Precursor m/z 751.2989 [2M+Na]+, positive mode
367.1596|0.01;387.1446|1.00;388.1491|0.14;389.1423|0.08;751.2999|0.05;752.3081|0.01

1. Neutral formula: C19H25ClN2O3
2. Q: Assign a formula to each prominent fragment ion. 387.1446 C19H25ClN2NaO3+
3. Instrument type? Bruker timsTOF Pro 2
4. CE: 20 eV
5. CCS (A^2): 276.9
